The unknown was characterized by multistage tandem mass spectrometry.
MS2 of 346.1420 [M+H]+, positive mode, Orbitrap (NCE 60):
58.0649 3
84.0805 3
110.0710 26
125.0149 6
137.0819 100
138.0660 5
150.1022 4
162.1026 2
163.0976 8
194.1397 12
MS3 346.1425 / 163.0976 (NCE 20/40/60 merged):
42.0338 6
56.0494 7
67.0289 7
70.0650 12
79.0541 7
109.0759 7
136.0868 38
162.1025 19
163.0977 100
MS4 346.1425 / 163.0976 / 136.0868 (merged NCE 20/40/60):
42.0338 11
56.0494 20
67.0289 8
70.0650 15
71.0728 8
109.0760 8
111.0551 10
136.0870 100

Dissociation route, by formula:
C17H21ClN5O+, minus C9H10ClNO gives C8H11N4+, minus CHN gives C7H10N3+
Anyone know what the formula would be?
C17H20ClN5O
Canonical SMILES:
CN1CCN(c2cc(NC(=O)Cc3ccc(Cl)cc3)ncn2)CC1
